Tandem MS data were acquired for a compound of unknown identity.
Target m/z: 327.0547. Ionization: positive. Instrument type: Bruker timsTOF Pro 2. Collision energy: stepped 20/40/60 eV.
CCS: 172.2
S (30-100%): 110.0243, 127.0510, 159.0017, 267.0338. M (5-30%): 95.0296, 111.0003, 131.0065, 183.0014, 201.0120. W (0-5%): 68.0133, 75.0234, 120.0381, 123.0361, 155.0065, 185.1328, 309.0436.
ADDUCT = [M+H]+
NEUTRAL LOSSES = C2H4O2 (acetic acid) to 267.0338
FORMULA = C14H12ClFN2O4
SMILES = n1coc(C)c1C(=O)NC(CC(=O)O)c1ccc(Cl)c(F)c1
